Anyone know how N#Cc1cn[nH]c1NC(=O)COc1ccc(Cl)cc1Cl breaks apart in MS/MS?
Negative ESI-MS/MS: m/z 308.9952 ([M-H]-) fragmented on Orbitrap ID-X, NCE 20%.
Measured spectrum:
m/z (Th) | rel. int. | annotation
308.9943 | 1000 | C12H7Cl2N4O2-
147.0304 | 908 | C6H3N4O-
250.9888 | 259 | 
273.0175 | 135 | C12H6ClN4O2-
160.9559 | 114 | C6H3Cl2O-
107.0357 | 35 | C4H3N4-
